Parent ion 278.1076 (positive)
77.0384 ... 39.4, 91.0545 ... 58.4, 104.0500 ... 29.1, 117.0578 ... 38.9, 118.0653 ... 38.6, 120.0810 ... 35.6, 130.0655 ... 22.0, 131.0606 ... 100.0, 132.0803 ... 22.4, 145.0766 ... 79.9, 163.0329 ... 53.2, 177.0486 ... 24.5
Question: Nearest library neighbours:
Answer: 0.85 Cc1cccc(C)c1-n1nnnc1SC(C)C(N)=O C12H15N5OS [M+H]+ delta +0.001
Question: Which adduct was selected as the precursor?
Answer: [M+H]+
Question: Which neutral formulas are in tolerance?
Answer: C9H16FN5O2S (-2.0 ppm), C12H15N5OS (+2.1 ppm), C11H17ClFN3O2 (+3.6 ppm), C6H18Cl2FN7 (+6.7 ppm); 24 CHNOPSFCl formulas within 10 ppm
Question: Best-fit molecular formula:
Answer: C12H15N5OS
Question: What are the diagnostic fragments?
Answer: 77.0384 = phenyl
Question: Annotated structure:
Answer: c1(SC(C)C(N)=O)nnnn1-c1ccc(C)cc1C
Question: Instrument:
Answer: Bruker timsTOF Pro 2
Question: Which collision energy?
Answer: 60 eV
Question: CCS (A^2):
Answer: 160.8
